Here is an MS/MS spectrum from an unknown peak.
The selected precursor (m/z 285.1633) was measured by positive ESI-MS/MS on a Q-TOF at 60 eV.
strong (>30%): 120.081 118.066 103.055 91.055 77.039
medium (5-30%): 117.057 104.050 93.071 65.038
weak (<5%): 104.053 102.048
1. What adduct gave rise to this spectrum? [M+H]+
2. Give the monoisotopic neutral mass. 284.1558
3. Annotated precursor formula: C14H25N2O2S+
4. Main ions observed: 120.081 C8H10N+; 118.066 C8H8N+; 117.057 C8H7N+; 104.050 C7H6N+; 103.055 C8H7+; 93.071 C7H9+; 91.055 C7H7+; 77.039 C6H5+
5. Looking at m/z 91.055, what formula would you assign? C7H7+
6. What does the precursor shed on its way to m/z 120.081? C6H15NO2S
7. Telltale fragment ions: 91.055 = benzyl/tropylium; 77.039 = phenyl
8. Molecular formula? C14H24N2O2S
9. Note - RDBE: 4
10. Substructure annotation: primary amine; sulfonamide; benzene ring
11. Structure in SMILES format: C(NS(=O)(=O)CCC(C)(C)C)C(N)c1ccccc1
12. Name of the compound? N-(2-amino-2-phenylethyl)-3,3-dimethylbutane-1-sulfonamide
